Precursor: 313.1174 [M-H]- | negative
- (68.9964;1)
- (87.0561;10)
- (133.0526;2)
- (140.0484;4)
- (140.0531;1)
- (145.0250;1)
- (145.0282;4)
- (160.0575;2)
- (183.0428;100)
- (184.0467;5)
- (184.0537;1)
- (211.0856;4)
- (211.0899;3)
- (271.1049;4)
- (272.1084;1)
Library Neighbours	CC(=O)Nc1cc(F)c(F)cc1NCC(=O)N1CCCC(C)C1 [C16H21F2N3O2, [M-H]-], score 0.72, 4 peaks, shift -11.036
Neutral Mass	314.1242
Formula	C15H17F3N2O2
Groups	amide, benzene ring, trifluoromethyl
Smiles	CC(=O)N(C)CC(=O)NC1CC1c1ccccc1C(F)(F)F
Name	2-(N-methylacetamido)-N-{2-[2-(trifluoromethyl)phenyl]cyclopropyl}acetamide
Instrument	Bruker timsTOF Pro 2
Collision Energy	40 eV
Ccs	170.4
